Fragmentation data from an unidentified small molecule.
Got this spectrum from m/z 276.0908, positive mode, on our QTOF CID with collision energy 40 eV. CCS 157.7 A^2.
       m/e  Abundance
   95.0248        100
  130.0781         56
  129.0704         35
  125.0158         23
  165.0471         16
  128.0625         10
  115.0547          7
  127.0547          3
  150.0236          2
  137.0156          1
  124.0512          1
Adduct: [M+H]+
Neutral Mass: 275.0825
Fragments: 165.0471 C10H10Cl+, 130.0781 C10H10+, 129.0704 C10H9+, 128.0625 C10H8+, 127.0547 C10H7+, 125.0158 C7H6Cl+, 115.0547 C9H7+, 95.0248 C4H3N2O+
Formula: C14H14ClN3O
Rdbe: 9
Smiles: O=C(c1cc[nH]n1)N1CCCC1c1ccccc1Cl
